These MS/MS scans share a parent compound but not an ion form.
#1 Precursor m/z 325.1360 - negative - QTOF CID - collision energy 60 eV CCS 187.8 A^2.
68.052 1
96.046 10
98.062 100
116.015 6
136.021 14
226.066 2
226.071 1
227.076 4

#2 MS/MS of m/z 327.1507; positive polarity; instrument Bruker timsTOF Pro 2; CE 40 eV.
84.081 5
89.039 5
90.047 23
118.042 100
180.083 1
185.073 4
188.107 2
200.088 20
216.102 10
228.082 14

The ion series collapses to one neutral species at 326.1433 from 325.1360 as [M-H]-, 326.1434 from 327.1507 as [M+H]+.
FORMULA	C19H19FN2O2
FRAGMENTS	from the [M+H]+ precursor, 228.082 C14H11FNO+; 216.102 C13H14NO2+; 200.088 C13H11FN+; 90.047 C7H6+; 89.039 C7H5+
SMILES	O=C(Nc1ccc(F)cc1)c1ccc(CN2CCCCC2=O)cc1
